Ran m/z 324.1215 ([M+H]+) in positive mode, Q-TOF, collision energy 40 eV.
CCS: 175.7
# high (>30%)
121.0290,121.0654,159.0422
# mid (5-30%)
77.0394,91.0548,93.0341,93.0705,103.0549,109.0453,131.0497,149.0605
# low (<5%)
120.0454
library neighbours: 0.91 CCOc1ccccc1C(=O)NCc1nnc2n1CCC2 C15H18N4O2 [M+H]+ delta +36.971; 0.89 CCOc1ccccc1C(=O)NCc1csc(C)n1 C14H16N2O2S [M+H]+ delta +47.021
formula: C17H16F3NO2
smiles: CCOc1ccccc1C(=O)NCc1ccc(C(F)(F)F)cc1
